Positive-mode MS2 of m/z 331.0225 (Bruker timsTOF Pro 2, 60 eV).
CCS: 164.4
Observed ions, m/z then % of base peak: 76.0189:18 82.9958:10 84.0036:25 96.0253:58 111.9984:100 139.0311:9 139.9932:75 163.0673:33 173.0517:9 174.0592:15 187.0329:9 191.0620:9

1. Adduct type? [M+H]+
2. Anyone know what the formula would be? C12H11FN2O4S2
3. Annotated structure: Cc1csc(C(=O)OC)c1S(=O)(=O)Nc1ncccc1F
